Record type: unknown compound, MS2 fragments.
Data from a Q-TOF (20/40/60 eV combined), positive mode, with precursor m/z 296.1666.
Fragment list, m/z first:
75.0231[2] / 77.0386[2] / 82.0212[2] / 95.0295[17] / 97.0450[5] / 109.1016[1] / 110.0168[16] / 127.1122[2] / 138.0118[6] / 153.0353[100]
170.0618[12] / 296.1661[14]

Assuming [M+H]+, what neutral mass results? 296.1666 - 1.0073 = 295.1593 Da.
Searched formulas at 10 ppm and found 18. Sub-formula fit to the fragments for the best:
C9H22FN7OS +0.9 ppm, 83%
C16H22FNO3 +3.2 ppm, 100%
C11H23ClFN5O +6.1 ppm, 83%
C19H21NO2 +7.1 ppm, 86%
Evidence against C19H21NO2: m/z 95.0295 is matched only by C6H4F+ from C16H22FNO3.
C16H22FNO3 is favoured by the fragmentation data (+3.2 ppm; RDBE 6).
Explaining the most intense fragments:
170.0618 C8H9FNO2+, loss of C8H14O
153.0353 C8H6FO2+, loss of C8H17NO
138.0118 C7H3FO2+, loss of C9H20NO
110.0168 C6H3FO+, loss of C10H20NO2
97.0450 C6H6F+, loss of C10H17NO3
95.0295 C6H4F+, loss of C10H19NO3
Assign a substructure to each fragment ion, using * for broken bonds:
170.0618 *NC(=O)c1cc(F)ccc1OC
153.0353 *C(=O)c1cc(F)ccc1OC
138.0118 *Oc1ccc(F)cc1C(*)=O
110.0168 *Oc1ccc(F)cc1*
Result: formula C16H22FNO3, SMILES CCC(NC(=O)c1cc(F)ccc1OC)C1CCOCC1
